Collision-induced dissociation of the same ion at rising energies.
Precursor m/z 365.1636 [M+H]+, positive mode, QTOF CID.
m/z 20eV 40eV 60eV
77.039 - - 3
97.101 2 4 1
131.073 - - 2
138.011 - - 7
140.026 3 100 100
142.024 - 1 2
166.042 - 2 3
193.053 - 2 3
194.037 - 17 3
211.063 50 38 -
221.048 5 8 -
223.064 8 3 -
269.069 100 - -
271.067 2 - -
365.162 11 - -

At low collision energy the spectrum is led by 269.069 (C12H14ClN2O3+); at high energy, 140.026 (C7H7ClN+) takes over.
1. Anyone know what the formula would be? C19H25ClN2O3
2. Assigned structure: CC1CCC(OCC(=O)NC2CCN(c3ccccc3Cl)C2=O)CC1
